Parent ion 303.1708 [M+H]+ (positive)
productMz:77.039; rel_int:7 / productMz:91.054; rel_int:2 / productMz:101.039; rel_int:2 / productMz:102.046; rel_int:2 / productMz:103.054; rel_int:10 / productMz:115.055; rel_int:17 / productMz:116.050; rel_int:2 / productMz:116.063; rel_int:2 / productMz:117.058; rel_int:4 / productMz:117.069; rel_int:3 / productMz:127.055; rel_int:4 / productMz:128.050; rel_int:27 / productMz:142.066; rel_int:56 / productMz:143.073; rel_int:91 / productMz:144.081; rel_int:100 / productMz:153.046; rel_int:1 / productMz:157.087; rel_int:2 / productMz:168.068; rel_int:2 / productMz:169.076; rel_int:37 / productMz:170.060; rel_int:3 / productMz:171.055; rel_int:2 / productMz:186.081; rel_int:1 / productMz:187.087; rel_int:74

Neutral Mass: 302.1630
Formula: C17H22N2O3
Precursor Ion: C17H23N2O3+
Smiles: c1cc2nc(C)ccc2cc1C(=O)NC(C)(CCO)COC
Instrument: Bruker timsTOF Pro 2
Collision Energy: 60 eV
Ccs: 178.1
